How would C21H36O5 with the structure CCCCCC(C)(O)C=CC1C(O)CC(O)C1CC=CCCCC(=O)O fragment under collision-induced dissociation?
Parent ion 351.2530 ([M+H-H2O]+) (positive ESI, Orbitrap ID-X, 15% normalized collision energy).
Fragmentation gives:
strong (>30%): 315.2313 333.2422 297.2210
